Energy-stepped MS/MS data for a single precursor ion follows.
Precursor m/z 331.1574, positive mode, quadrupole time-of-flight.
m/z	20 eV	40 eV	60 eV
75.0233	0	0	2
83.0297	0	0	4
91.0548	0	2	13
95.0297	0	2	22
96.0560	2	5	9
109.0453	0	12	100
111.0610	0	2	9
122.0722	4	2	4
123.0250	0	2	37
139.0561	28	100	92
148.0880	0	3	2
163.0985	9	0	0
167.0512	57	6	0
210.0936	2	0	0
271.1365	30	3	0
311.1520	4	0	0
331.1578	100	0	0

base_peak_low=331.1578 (C17H20FN4O2+); base_peak_high=109.0453 (C7H6F+)
ADDUCT: [M+H]+
FRAGMENTS: 271.1365 C15H16FN4+, 167.0512 C9H8FO2+, 139.0561 C8H8FO+, 123.0250 C7H4FO+, 109.0453 C7H6F+, 95.0297 C6H4F+, 91.0548 C7H7+
FORMULA: C17H19FN4O2
SMILES: COC(=O)C(c1ccc(F)cc1)N1CCN(c2cnccn2)CC1
